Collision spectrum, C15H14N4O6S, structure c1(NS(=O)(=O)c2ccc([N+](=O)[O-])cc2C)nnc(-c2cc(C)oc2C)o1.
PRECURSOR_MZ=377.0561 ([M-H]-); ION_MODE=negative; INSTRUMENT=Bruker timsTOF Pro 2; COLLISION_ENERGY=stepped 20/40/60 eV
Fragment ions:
strong (>30%): 377.056 [C15H13N4O6S-] 240.009 [C8H6N3O4S-] 200.002 [C7H6NO4S-] 152.035 136.041 [C7H6NO2-]
medium (5-30%): 313.095 194.015 176.047 [C8H6N3O2-] 146.049 [C8H6N2O-] 122.037
CCS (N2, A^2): 187.5
